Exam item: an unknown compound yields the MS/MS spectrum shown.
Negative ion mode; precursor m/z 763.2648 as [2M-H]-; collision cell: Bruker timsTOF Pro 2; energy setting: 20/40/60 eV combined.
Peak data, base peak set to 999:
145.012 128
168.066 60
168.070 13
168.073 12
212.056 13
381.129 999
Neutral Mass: 382.1340
Fragments: 168.066 C8H10NO3-
Formula: C18H20F2N2O5
Rdbe: 9
Groups: carboxylic acid, urea, benzene ring, pyrrolidine, aryl fluoride
Smiles: O=C(O)C1CCC(NC(=O)N2CC3Oc4c(F)ccc(F)c4OC3C2)CC1
